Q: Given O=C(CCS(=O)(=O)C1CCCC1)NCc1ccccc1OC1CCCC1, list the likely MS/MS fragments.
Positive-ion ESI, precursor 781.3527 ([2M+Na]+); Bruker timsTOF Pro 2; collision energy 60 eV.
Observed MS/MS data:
strong (>30%): 402.171
medium (5-30%): 334.108 214.120
weak (<5%): 268.131
Collision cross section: 275.3
